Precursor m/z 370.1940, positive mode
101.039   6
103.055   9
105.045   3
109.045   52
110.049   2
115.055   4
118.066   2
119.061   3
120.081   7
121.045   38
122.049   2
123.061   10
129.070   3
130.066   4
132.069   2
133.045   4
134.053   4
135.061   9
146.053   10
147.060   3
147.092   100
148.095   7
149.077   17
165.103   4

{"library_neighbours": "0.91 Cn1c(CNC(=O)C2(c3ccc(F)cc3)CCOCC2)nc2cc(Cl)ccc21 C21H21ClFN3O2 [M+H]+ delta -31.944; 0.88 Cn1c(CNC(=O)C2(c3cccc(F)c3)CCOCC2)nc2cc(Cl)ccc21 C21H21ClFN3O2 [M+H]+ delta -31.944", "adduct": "[M+H]+", "candidate_formulas": "C13H31N5O3S2 (-0.3 ppm), C21H24FN3O2 (+4.0 ppm), C18H28FN3O2S (-5.2 ppm), C12H28ClN7O4 (-6.5 ppm), C24H23N3O (+7.1 ppm); 49 CHNOPSFCl formulas within 10 ppm", "formula": "C21H24FN3O2", "fragments": "149.077 C10H10F+, 147.092 C9H11N2+, 123.061 C8H8F+, 121.045 C8H6F+, 109.045 C7H6F+", "diagnostic_ions": "109.045 = fluorobenzyl", "name": "N-[4-(4-fluorophenyl)oxan-4-yl]-4-(pyrrolidin-1-yl)pyridine-2-carboxamide", "smiles": "O=C(NC1(c2ccc(F)cc2)CCOCC1)c1cc(N2CCCC2)ccn1", "instrument": "Bruker timsTOF Pro 2", "collision_energy": "60 eV"}
